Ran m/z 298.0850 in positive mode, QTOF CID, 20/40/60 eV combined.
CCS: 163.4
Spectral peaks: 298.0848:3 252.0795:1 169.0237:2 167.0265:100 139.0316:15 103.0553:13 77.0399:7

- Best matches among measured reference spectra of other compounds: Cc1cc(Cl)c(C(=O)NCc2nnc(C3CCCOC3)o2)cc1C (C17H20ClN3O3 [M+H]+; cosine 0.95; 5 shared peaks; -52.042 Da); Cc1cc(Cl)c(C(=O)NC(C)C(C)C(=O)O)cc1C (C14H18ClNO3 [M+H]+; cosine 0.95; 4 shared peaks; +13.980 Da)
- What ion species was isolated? [M+H]+
- So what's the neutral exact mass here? 297.0768
- Formula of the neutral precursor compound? C14H16ClNO4
- Main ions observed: 167.0265 C9H8ClO+; 139.0316 C8H8Cl+; 103.0553 C8H7+
- Which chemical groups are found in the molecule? carboxylic acid; amide; benzene ring; morpholine; aryl chloride
- SMILES: O1CCN(C(=O)c2cc(C)c(C)cc2Cl)CC1C(=O)O
